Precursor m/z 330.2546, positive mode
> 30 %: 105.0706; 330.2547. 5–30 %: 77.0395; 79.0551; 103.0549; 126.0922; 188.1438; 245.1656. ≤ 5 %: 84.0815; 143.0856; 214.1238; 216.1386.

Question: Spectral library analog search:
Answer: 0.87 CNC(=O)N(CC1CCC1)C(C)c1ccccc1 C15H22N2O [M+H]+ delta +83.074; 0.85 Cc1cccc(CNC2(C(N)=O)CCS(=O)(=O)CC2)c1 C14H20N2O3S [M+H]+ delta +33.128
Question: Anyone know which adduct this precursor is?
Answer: [M+H]+
Question: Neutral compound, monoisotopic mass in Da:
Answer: 329.2467
Question: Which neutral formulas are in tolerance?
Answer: C20H31N3O (+1.9 ppm), C10H29F2N9O (+3.1 ppm), C15H31F4N3 (+5.8 ppm), C17H35N3OS (-8.4 ppm); 8 CHNOPSFCl formulas within 10 ppm
Question: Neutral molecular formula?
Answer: C20H31N3O
Question: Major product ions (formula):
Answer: 245.1656 C15H21N2O+, 188.1438 C13H18N+, 126.0922 C7H12NO+, 105.0706 C8H9+, 103.0549 C8H7+, 79.0551 C6H7+, 77.0395 C6H5+
Question: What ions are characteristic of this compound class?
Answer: 77.0395 = phenyl
Question: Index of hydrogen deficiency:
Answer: 7
Question: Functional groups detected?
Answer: amide; tertiary amine; benzene ring; piperidine
Question: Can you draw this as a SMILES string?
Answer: CNC(=O)C1CCCN(Cc2cccc(CN3CCCCC3)c2)C1
Question: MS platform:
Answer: Bruker timsTOF Pro 2
Question: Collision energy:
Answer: stepped 20/40/60 eV
Question: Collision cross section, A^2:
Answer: 179.1
